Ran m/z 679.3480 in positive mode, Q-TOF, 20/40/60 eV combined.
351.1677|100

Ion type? [2M+Na]+. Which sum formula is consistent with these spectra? C19H24N2O3.
